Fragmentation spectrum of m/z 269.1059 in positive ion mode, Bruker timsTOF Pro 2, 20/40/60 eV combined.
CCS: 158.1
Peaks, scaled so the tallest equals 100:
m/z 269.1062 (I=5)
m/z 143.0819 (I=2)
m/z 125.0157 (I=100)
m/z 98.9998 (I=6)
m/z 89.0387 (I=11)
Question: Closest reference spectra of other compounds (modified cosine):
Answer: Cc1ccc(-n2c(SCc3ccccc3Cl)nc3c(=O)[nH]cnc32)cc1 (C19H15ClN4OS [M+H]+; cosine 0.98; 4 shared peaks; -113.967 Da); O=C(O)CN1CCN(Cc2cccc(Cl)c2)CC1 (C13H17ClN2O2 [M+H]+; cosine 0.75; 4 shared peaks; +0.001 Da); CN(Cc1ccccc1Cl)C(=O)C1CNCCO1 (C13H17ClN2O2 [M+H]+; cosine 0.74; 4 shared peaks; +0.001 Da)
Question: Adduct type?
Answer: [M+H]+
Question: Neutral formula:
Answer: C13H17ClN2O2
Question: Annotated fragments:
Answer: 125.0157 C7H6Cl+; 89.0387 C7H5+
Question: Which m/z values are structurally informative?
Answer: 125.0157 = chlorobenzyl
Question: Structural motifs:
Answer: amide; secondary amine; benzene ring; piperazine; aryl chloride
Question: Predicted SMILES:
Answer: C(=O)(COCc1ccccc1Cl)N1CCNCC1
